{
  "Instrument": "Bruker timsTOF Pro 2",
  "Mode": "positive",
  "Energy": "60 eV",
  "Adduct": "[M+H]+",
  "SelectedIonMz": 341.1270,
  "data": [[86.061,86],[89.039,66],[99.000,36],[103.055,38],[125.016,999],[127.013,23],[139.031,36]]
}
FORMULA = C16H21ClN2O4
DIAGNOSTIC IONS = 125.016 = chlorobenzyl
SMILES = CC(C)C(NC(=O)N1CCOC(C(=O)O)C1)c1ccc(Cl)cc1
